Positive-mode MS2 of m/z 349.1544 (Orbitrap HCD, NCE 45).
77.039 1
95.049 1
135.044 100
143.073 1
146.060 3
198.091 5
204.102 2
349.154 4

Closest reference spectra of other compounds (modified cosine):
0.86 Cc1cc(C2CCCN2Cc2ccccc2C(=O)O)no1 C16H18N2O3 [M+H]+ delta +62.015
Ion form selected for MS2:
[M+H]+
Q: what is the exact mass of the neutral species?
348.1474
MolecularFormula:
C21H20N2O3
Which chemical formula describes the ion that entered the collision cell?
C21H21N2O3+
Can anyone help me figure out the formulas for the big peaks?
198.091 C13H12NO+, 146.060 C9H8NO+, 135.044 C8H7O2+
Note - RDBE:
13
Output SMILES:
c1ccc(OC2CCN(C(=O)c3ccccc3OC)C2)c2ncccc12
